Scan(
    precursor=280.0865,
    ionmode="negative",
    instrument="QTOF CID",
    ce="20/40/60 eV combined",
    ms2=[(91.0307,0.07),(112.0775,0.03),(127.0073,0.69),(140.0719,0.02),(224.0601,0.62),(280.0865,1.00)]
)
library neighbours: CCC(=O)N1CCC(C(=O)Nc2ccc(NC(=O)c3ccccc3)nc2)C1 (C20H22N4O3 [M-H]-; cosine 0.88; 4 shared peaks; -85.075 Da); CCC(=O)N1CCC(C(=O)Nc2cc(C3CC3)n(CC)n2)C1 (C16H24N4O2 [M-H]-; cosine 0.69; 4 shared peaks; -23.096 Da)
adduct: [M-H]-
formula: C13H16ClN3O2
rdbe: 7
smiles: C(=O)(CC)N1CCC(C(=O)Nc2cc(Cl)ccn2)C1
